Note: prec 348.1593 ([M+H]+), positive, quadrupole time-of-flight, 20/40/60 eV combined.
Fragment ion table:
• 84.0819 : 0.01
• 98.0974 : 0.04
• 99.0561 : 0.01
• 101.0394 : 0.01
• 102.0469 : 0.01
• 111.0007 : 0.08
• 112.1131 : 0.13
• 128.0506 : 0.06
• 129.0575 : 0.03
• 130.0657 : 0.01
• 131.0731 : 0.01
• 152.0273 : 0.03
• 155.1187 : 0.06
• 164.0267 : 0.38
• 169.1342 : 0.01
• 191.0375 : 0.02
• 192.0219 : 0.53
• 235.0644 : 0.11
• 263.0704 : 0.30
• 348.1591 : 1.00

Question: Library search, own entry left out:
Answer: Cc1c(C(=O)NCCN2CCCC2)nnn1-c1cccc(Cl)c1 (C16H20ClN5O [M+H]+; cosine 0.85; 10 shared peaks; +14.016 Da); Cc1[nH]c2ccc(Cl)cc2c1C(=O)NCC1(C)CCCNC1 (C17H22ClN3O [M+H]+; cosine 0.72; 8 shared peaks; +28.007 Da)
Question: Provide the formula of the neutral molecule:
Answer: C17H22ClN5O
Question: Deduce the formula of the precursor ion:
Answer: C17H23ClN5O+
Question: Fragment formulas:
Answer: 263.0704 C12H12ClN4O+, 112.1131 C7H14N+, 111.0007 C6H4Cl+
Question: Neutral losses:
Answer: C5H11N (piperidine) to 263.0704
Question: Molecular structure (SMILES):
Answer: Cc1c(C(=O)NCCN2CCCCC2)nnn1-c1cccc(Cl)c1
